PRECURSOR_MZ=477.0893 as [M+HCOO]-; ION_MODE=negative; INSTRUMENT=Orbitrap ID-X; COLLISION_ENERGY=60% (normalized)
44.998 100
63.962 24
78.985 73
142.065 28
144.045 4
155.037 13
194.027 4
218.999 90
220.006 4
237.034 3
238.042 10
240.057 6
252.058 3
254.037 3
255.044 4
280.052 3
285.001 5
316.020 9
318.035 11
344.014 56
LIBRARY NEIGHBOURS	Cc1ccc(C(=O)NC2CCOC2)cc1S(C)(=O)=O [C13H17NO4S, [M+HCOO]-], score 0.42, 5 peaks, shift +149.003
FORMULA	C21H21ClN2O4S
FRAGMENTS	344.014 C17H11ClNO3S-, 318.035 C16H13ClNO2S-, 316.020 C16H11ClNO2S-, 240.057 C15H11ClN-, 238.042 C15H9ClN-, 78.985 CH3O2S-, 63.962 O2S-
SMILES	O=C(CS(=O)(=O)c1cn(Cc2ccc(Cl)cc2)c2ccccc12)N1CCOCC1
